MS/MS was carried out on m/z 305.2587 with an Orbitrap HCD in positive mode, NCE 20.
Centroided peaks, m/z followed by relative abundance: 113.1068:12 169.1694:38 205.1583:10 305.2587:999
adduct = [M+H]+
formula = C19H32N2O
precursor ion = C19H33N2O+
fragments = 169.1694 C10H21N2+
smiles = Cc1ccc(C)c(OCCCCCN2CCN(C)CC2)c1C
